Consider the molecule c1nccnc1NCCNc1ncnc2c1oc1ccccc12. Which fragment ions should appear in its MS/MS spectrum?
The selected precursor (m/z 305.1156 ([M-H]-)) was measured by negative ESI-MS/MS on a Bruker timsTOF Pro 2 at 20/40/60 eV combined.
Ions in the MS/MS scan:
+++ >30%: 184.052 [C10H6N3O-]; 305.116 [C16H13N6O-]. ++ 5-30%: 94.041 [C4H4N3-]; 118.030. + <5%: 157.040.
